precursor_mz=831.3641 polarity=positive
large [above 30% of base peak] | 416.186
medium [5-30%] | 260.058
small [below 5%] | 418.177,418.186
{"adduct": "[2M+H]+", "neutral_mass": "415.1775", "formula": "C21H26ClN5O2", "precursor_ion": "C42H53Cl2N10O4+", "smiles": "Cc1cc(C)nc(Nc2ccc(Cl)c(C(=O)N3CCC(CC(=O)NC)CC3)c2)n1", "instrument": "Bruker timsTOF Pro 2", "collision_energy": "40 eV", "ccs": "283.4"}
